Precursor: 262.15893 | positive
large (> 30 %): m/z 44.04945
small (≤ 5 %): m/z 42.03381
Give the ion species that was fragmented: [M+H]+. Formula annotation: C19H19N. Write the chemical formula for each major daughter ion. 44.04945 C2H6N+. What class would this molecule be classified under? Benzenoids > Dibenzocycloheptenes. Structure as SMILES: CN1CCC2=C(C1)c1ccccc1Cc1ccccc12. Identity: Setiptiline. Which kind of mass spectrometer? Orbitrap ID-X. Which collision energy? NCE 60%.
